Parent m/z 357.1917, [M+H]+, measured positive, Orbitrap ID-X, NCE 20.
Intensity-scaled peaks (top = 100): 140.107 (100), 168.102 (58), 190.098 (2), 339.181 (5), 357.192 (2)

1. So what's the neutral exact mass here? 356.1848
2. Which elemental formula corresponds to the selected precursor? C19H25N4O3+
3. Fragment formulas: 339.181 C19H23N4O2+, 168.102 C9H14NO2+, 140.107 C8H14NO+
4. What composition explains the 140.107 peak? C8H14NO+
5. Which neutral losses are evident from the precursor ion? H2O (water) to 339.181
6. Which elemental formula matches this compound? C19H24N4O3
7. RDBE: 10
8. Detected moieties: amide, lactam, methoxy, benzene ring, pyrazole
9. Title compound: N-[3-(2-methoxyphenyl)-1H-pyrazol-5-yl]-3-methyl-2-(2-oxopyrrolidin-1-yl)butanamide
10. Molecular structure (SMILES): COc1ccccc1-c1cc(NC(=O)C(C(C)C)N2CCCC2=O)n[nH]1
